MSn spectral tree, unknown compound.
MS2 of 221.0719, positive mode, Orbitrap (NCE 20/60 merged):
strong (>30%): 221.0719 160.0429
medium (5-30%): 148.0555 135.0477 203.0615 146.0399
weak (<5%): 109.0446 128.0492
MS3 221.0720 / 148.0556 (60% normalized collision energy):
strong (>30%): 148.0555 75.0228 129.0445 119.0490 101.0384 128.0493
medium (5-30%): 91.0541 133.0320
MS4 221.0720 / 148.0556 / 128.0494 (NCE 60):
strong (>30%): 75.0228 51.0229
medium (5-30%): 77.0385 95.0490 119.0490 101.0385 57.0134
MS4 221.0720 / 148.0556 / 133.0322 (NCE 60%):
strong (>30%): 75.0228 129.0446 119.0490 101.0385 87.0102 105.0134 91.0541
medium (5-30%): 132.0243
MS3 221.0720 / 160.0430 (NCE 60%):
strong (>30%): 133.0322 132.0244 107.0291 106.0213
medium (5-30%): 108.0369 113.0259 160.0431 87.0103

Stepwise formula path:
C11H10FN2O2+, minus C2H5O2 gives C9H5FN2+
1. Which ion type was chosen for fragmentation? [M+H]+
2. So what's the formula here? C11H9FN2O2
3. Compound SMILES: Fc1ccc(-n2ccc(C(=O)O)n2)c(C)c1
4. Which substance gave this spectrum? 1-(4-fluoro-2-methylphenyl)-1H-pyrazole-3-carboxylic acid
